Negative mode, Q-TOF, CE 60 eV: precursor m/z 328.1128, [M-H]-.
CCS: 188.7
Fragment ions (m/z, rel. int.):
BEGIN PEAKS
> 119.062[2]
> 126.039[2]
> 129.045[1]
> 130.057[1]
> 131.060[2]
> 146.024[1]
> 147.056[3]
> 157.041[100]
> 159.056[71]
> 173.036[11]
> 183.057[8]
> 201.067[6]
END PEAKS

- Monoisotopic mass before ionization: 329.1198
- Which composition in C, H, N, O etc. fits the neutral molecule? C17H19N3O2S
- Please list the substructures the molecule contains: amide; lactam; benzene ring; thiazole
- Give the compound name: N-(2-oxo-2,3,4,5-tetrahydro-1H-1-benzazepin-7-yl)-2-(propan-2-yl)-1,3-thiazole-5-carboxamide
- Predicted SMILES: CC(C)c1ncc(C(=O)Nc2ccc3c(c2)CCCC(=O)N3)s1
